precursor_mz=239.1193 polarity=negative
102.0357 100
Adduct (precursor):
[M-H]-
State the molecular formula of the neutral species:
C15H16N2O
Best-matching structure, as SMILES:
N#Cc1cccc(C(=O)NC(C2CC2)C2CC2)c1
Instrument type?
Bruker timsTOF Pro 2
Which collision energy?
40 eV
Collision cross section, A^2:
159.7
